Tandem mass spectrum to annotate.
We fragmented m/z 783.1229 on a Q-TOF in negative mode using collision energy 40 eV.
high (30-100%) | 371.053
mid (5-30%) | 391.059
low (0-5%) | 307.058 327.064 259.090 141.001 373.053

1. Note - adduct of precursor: [2M-H]-
2. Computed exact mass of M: 392.0654
3. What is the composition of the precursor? C30H29F6N4O10S2-
4. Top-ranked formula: C15H15F3N2O5S
5. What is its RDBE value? 8
6. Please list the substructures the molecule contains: carboxylic acid, amide, sulfonamide, benzene ring, trifluoromethyl
7. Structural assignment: C1CN(C(=O)CNS(=O)(=O)c2ccc(C(=O)O)cc2)CC=C1C(F)(F)F
